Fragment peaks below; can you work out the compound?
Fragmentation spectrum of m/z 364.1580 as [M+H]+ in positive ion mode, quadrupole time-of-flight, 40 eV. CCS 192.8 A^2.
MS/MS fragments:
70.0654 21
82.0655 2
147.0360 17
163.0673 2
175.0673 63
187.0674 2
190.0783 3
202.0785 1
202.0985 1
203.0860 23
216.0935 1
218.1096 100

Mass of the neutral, [M+H]+ basis: 364.1580 - 1.0073 = 363.1507 Da
72 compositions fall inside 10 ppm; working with C20H18FN5O (+3.3 ppm; RDBE 14).
Going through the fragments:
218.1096 C12H13FN3+, loss of C8H6N2O
190.0783 C10H9FN3+, loss of C10H10N2O
175.0673 C10H8FN2+, loss of C10H11N3O
147.0360 C8H4FN2+, loss of C12H15N3O
70.0654 C4H8N+, loss of C16H11FN4O
Q: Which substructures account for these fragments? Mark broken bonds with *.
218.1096 *CN1CCN(c2ccc(C#N)cc2F)CC1
Note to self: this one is N#Cc1ccc(N2CCN(Cc3nc4ccccc4c(=O)[nH]3)CC2)c(F)c1, C20H18FN5O.
